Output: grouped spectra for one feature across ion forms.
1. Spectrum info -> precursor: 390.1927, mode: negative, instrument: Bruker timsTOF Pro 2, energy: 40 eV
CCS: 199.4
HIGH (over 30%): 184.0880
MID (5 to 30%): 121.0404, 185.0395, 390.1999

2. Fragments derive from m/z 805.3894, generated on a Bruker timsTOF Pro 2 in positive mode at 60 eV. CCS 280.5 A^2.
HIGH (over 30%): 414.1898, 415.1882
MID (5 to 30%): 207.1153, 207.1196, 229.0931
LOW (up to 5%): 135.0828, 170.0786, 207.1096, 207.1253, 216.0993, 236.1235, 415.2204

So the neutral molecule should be 391.2000 from 390.1927 as [M-H]-; 391.2001 from 805.3894 as [2M+Na]+.
1. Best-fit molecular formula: C22H25N5O2
2. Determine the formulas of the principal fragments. from the [M-H]- precursor, 184.0880 C11H10N3-; 121.0404 C6H5N2O-
3. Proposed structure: CCn1ccnc1C1OCCCC1C(=O)Nc1cc(C)nc(-c2ccccc2)n1
